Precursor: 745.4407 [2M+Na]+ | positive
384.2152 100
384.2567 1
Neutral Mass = 361.2253
Formula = C21H31NO4
Fragments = 384.2152 C21H31NNaO4+
Instrument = Bruker timsTOF Pro 2
Collision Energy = 20 eV
Ccs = 288.1
